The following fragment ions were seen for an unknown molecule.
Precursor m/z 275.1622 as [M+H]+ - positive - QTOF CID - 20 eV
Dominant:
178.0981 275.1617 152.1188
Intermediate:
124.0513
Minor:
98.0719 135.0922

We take [M+H]+, so the intact neutral weighs 275.1622 - 1.0073 = 274.1549 Da.
Searched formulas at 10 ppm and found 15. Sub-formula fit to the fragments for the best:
C10H19FN6O2 -1.6 ppm, 100%
C15H21F3O +1.7 ppm, 99%
C13H18N6O +2.6 ppm, 100%
C11H23N4O2P -3.4 ppm, 43%
C17H22O3 -7.2 ppm, 99%
The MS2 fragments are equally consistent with C13H18N6O and with C10H19FN6O2; C13H18N6O is the formula (+2.6 ppm, RDBE 8).
Major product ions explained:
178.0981 C9H12N3O+, loss of C4H7N3
152.1188 C8H14N3+, loss of C5H5N3O
124.0513 C5H6N3O+, loss of C8H13N3
98.0719 C4H8N3+, loss of C9H11N3O
Which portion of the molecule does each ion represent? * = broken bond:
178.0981 *C(=O)NCC1CCn2ccnc2C1
152.1188 *NCC1CCn2ccnc2C1
124.0513 *C(=O)Nc1ccnn1C
98.0719 *Nc1ccnn1C
Solution: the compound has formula C13H18N6O and SMILES Cn1nccc1NC(=O)NCC1CCn2ccnc2C1.
